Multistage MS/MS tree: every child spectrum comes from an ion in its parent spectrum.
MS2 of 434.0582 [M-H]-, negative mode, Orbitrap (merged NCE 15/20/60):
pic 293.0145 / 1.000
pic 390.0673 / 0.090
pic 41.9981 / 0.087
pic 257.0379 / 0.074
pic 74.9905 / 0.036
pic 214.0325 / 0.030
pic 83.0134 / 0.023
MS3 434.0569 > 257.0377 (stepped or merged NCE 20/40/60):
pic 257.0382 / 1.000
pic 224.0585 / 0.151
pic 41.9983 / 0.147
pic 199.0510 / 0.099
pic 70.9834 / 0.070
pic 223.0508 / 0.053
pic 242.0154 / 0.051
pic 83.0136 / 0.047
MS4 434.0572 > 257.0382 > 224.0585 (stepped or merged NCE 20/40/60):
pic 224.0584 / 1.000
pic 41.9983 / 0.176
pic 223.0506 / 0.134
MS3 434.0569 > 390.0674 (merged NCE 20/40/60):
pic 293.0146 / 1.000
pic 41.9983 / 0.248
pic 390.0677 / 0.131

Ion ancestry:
C19H17ClN3O5S- -(CO2)-> C18H17ClN3O3S-
Write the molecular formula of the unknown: C19H18ClN3O5S. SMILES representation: Cc1onc(-c2ccccc2Cl)c1C(=O)NC1C(=O)N2C1SC(C)(C)C2C(=O)O. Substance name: cloxacillin.
